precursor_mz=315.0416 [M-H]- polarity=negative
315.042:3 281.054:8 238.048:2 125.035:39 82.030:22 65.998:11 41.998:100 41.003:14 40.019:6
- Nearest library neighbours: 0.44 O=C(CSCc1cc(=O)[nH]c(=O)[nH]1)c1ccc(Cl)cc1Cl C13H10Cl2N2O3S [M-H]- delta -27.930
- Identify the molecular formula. C13H11F3N2O2S
- Label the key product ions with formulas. 125.035 C5H5N2O2-, 41.998 CNO-
- Which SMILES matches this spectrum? O=c1cc(CSCc2cccc(C(F)(F)F)c2)[nH]c(=O)[nH]1
- Instrument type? Orbitrap ID-X, MSn scans merged into one pseudo-MS2
- CE: merged NCE 15/20/40/60
